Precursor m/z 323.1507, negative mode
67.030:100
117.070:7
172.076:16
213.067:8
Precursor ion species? [M-H]-
Possible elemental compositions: C10H24N6O4S (0.0 ppm), C18H20N4O2 (-2.0 ppm), C10H22ClFN8O (-2.9 ppm), C15H29FO2S2 (-4.1 ppm); 18 CHNOPSFCl formulas within 5 ppm
Which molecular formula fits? C18H20N4O2
Peak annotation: 213.067 C12H9N2O2-; 172.076 C11H10NO-; 67.030 C3H3N2-
Suggested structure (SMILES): Cc1ccc(-c2cc(CC(=O)NCCCn3ccnc3)no2)cc1
Instrument: Orbitrap ID-X
Which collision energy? NCE 60
